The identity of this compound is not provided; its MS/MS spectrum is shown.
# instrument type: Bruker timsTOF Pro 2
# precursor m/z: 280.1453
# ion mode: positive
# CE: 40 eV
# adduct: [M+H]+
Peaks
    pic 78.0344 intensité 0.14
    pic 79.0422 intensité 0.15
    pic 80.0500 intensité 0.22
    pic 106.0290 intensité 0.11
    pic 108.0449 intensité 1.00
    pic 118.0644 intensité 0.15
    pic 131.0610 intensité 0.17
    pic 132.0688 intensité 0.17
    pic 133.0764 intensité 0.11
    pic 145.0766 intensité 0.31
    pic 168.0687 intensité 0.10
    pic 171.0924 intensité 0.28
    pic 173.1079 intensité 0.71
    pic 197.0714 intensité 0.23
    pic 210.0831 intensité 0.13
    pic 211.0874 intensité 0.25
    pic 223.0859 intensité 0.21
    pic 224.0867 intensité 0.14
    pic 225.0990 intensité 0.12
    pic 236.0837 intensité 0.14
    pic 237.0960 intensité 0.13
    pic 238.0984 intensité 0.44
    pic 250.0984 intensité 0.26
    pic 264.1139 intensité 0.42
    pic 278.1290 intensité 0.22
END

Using [M+H]+, the arithmetic 280.1453 - 1.0073 gives 279.1380 Da for M.
Formula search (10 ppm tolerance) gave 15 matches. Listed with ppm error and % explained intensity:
C14H18FN3O2 -1.0 ppm, 70%
C9H19ClFN7 +2.1 ppm, 75%
C17H17N3O +3.1 ppm, 89%
C7H18FN9S -3.5 ppm, 58%
C7H15F2N9O +4.5 ppm, 85%
Chosen: C17H17N3O. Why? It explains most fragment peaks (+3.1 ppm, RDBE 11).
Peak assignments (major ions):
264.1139 C16H14N3O+, loss of CH4
250.0984 C15H12N3O+, loss of C2H6
238.0984 C14H12N3O+, loss of C3H6
173.1079 C11H13N2+, loss of C6H5NO
171.0924 C11H11N2+, loss of C6H7NO
145.0766 C9H9N2+, loss of C8H9NO
108.0449 C6H6NO+, loss of C11H12N2
Our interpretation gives 1-cyclopropyl-4-(pyridine-3-carbonyl)-1,2,3,4-tetrahydroquinoxaline (C17H17N3O): O=C(c1cccnc1)N1CCN(C2CC2)c2ccccc21
